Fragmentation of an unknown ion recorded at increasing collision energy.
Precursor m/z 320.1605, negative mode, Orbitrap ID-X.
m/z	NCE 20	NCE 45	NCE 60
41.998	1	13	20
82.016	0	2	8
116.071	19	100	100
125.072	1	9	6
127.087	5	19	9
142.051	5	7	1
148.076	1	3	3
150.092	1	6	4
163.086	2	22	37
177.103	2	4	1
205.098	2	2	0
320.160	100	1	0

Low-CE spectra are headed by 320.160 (C16H22N3O4-); high-CE spectra are headed by 116.071 (C5H10NO2-).
ADDUCT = [M-H]-
FRAGMENTS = 163.086 C9H11N2O-, 116.071 C5H10NO2-, 41.998 CNO-
FORMULA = C16H23N3O4
SMILES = C(=O)(Cn1nc2c(cc1=O)CCCCC2)NC(C(=O)O)C(C)C
